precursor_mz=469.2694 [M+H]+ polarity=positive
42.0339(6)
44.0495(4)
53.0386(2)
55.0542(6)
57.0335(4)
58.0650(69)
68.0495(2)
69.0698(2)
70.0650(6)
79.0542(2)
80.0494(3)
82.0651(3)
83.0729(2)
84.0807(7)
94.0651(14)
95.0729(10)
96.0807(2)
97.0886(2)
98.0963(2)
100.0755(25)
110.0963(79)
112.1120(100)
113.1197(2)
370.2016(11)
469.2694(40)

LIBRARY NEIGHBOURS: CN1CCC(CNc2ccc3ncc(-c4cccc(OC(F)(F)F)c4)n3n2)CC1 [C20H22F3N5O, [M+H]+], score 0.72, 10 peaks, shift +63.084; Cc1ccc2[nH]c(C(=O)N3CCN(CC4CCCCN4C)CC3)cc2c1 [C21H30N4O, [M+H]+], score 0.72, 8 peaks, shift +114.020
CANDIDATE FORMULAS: C27H36N2O5 (-0.6 ppm), C20H36N8O3S (-2.1 ppm), C22H36F4N2O4 (+2.1 ppm), C26H41ClO5 (-4.5 ppm), C22H40Cl2F2N4 (+4.9 ppm); 56 CHNOPSFCl formulas within 5 ppm
FORMULA: C27H36N2O5
SMILES: CCC(=O)N1CCOc2c(cc(-c3ccc(OC)c(OC)c3)cc2OCC2CCCN(C)C2)C1
NAME: I-CBP112
INSTRUMENT: Orbitrap ID-X, MSn scans merged into one pseudo-MS2
COLLISION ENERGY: NCE 20/40/45/60 merged
